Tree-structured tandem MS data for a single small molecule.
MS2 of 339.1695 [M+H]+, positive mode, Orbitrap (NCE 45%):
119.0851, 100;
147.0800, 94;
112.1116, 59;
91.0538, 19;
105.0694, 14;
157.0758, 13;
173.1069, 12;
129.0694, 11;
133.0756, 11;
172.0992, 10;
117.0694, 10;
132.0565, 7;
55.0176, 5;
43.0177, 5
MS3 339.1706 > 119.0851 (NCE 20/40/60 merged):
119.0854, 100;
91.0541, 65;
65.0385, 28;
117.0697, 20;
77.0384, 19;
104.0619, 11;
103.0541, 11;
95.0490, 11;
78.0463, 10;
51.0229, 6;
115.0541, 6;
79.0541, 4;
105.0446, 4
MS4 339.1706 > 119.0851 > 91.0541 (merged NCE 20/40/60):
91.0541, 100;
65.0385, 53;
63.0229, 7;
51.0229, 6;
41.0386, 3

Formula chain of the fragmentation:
C20H23N2O3+ -(C11H12N2O3)-> C9H11+ -(C2H4)-> C7H7+
Formula	C20H22N2O3
Smiles	CC(=O)OC(COc1cccc(C)c1)Cn1c(C)nc2ccccc21
